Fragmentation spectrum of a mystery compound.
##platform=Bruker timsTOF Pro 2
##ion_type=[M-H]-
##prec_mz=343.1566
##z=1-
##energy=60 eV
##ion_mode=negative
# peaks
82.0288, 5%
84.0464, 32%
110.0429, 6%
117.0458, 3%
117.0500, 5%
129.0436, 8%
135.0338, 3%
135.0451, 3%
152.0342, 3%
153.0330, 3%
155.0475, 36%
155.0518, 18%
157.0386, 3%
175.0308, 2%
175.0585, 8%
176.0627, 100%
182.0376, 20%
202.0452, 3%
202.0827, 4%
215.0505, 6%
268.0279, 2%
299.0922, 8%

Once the [M-H]- adduct is accounted for, M = 343.1566 + 1.0073 = 344.1639 Da.
Formula: C18H21FN4O2, -2.8 ppm, RDBE 10 (one of 53 candidates at 10 ppm).
What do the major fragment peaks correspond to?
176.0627 C9H7FN3-, loss of C9H13NO2
175.0585 C11H8FO-, loss of C7H12N4O
110.0429 C6H5FN-, loss of C12H15N3O2
84.0464 C4H6NO-, loss of C14H14FN3O
82.0288 C4H4NO-, loss of C14H16FN3O
Substructures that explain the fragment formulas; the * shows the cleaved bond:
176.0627 *Nc1ccc(-n2cccn2)c(F)c1
110.0429 *Nc1ccc(*)c(F)c1
84.0464 *N1CCCC1=O
82.0288 *N1CCCC1=O
Taken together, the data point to CC(C)C(C(=O)Nc1ccc(-n2cccn2)c(F)c1)N1CCCC1=O (C18H21FN4O2).
